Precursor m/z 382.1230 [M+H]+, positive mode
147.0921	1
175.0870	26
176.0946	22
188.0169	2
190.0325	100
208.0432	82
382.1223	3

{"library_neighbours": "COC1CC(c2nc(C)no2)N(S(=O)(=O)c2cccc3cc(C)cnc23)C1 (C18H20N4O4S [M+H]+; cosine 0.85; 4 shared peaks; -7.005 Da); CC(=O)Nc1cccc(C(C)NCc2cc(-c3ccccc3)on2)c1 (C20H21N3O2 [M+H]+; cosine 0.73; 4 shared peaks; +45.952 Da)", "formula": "C20H19N3O3S", "smiles": "Cc1ccc2cccnc2c1S(=O)(=O)N1CCNC(=O)C1c1ccccc1", "instrument": "Bruker timsTOF Pro 2", "collision_energy": "20 eV", "ccs": "178.9"}
